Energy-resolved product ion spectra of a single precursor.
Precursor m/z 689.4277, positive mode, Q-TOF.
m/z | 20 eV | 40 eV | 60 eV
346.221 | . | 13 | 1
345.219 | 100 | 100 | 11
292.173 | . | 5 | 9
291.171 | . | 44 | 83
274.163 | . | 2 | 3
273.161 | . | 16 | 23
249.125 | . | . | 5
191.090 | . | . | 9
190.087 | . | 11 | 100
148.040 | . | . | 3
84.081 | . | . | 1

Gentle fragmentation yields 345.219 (C20H29N2O3+) as the main ion, while stronger fragmentation makes 190.087 (C11H12NO2+) the main ion.
adduct	[2M+H]+
formula	C20H28N2O3
smiles	CC(C)NC(=O)c1ccc(C(=O)N2CCC(OCC3CC3)CC2)cc1
